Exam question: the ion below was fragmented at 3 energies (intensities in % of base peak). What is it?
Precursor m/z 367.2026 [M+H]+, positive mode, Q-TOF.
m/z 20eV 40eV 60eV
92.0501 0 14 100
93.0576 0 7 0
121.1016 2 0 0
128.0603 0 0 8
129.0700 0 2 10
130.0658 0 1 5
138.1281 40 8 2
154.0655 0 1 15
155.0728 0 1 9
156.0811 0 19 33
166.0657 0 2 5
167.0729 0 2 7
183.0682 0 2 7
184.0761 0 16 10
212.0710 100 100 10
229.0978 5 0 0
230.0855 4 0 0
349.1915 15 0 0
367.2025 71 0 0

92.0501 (C6H6N+) becomes the base peak at high energy, while 212.0710 (C13H10NO2+) holds that role at low energy.
Fragments: 349.1915 C22H25N2O2+, 212.0710 C13H10NO2+, 184.0761 C12H10NO+, 156.0811 C11H10N+, 154.0655 C11H8N+, 138.1281 C9H16N+, 92.0501 C6H6N+
Formula: C22H26N2O3
Smiles: C1CCCC2C1C(O)CCN2C(=O)c1cccc(OCc2cccnc2)c1
